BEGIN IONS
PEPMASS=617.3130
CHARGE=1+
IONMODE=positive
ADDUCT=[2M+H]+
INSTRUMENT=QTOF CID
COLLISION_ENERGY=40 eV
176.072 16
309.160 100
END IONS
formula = C19H20N2O2
precursor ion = C38H41N4O4+
smiles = CC(=O)Nc1cc(C(=O)N2CCc3ccccc3C2)ccc1C
